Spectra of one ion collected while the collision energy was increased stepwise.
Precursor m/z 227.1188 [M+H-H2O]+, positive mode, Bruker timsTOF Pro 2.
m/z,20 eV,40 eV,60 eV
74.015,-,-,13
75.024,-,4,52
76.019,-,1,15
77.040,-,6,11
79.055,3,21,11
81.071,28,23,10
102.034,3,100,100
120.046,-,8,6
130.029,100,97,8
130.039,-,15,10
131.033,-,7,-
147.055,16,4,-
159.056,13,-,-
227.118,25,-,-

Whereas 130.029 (C8H4NO+) is the most intense fragment under gentle conditions, 102.034 (C7H4N+) prevails under harsh ones.
- Identify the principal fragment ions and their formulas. 159.056 C9H7N2O+, 147.055 C8H7N2O+, 130.029 C8H4NO+, 102.034 C7H4N+, 81.071 C6H9+, 79.055 C6H7+, 77.040 C6H5+, 76.019 C5H2N+
- Molecular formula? C14H16N2O2
- Which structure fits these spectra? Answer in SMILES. N#Cc1cccc(C(=O)NCC2(CO)CCC2)c1
